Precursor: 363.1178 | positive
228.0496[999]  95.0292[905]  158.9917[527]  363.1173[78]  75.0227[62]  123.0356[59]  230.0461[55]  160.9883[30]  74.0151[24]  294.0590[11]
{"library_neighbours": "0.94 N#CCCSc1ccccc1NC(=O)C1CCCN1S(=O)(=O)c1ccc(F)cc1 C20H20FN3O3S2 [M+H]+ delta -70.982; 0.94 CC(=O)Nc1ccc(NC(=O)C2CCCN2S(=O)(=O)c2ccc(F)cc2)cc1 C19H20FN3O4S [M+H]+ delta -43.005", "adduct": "[M+H]+", "formula": "C18H19FN2O3S", "groups": "amide; sulfonamide; benzene ring; pyrrolidine; aryl fluoride", "smiles": "CN(C(=O)C1CCCN1S(=O)(=O)c1ccc(F)cc1)c1ccccc1", "instrument": "Bruker timsTOF Pro 2", "collision_energy": "stepped 20/40/60 eV", "ccs": "176.3"}
